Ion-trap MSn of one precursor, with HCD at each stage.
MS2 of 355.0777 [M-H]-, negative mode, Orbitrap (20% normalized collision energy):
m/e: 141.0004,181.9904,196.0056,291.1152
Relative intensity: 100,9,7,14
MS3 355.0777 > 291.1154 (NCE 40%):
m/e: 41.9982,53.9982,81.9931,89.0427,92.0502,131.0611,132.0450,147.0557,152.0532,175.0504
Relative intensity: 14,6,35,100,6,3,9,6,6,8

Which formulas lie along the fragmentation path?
C15H19N2O4S2- -(O2S)-> C15H19N2O2S-
Proposed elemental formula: C15H20N2O4S2. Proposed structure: CC(C)(C)SCCNC(=O)CN1C(=O)c2ccccc2S1(=O)=O.
